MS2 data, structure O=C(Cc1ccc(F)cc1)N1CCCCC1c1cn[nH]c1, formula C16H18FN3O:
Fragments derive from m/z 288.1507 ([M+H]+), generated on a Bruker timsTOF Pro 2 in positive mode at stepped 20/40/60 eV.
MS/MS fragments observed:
strong (>30%): 152.1190 84.0811 [C5H10N+] 109.0453 [C7H6F+] 135.0921 [C8H11N2+] 220.1138 [C13H15FNO+] 81.0455
medium (5-30%): 107.0607 [C6H7N2+] 288.1513 [C16H19FN3O+] 80.0498 [C5H6N+] 83.0295 123.0919 [C7H11N2+]
weak (<5%): 108.0811 [C7H10N+] 119.0607 [C7H7N2+] 93.0575 [C6H7N+] 120.0689
CCS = 167.5
